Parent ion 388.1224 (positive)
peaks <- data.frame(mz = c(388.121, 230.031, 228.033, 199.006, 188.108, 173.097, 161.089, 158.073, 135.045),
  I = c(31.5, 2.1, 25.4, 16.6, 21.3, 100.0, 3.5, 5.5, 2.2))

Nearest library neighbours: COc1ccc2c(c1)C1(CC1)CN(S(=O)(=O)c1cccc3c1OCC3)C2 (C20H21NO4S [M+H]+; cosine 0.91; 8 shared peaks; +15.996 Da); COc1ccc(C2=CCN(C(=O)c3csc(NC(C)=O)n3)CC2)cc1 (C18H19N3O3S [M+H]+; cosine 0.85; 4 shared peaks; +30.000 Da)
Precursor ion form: [M+H]+
Computed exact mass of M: 387.1140
Formula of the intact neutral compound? C20H21NO5S
Major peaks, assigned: 188.108 C12H14NO+; 173.097 C12H13O+; 158.073 C11H10O+
Proposed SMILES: COc1ccc2c(c1)C1(CC1)CN(S(=O)(=O)c1cccc3c1OCCO3)C2
Instrument: Bruker timsTOF Pro 2
Energy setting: 20 eV
Collision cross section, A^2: 184.3
